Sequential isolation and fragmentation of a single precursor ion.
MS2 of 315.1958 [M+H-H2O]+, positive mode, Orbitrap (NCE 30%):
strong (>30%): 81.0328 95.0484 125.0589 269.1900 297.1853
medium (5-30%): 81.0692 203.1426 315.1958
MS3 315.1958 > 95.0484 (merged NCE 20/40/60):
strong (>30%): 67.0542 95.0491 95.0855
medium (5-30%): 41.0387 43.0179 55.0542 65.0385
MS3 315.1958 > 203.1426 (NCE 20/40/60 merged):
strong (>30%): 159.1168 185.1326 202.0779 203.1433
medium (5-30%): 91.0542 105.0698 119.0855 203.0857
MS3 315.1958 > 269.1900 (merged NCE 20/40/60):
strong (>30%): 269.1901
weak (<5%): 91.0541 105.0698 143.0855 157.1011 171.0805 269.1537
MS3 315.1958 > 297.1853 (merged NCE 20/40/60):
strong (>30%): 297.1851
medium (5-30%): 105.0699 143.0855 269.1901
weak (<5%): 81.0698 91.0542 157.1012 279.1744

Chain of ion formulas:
C20H27O3+ -(C14H20O2)-> C6H7O+
C20H27O3+ -(C6H8O2)-> C14H19O+
C20H27O3+ -(CH2O2)-> C19H25O+
C20H27O3+ -(H2O)-> C20H25O2+
- Proposed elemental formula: C20H28O4
- Chemical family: Diterpenoids
- Anyone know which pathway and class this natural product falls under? Terpenoids > Diterpenoids
- What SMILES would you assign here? C1CC=C(C(=O)O)C2(C)C(O)CC(C)C(C)(CCc3ccoc3)C12
- Annotated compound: 5-[2-(FURAN-3-YL)ETHYL]-8-HYDROXY-5,6,8A-TRIMETHYL-3,4,4A,6,7,8-HEXAHYDRONAPHTHALENE-1-CARBOXYLIC ACID
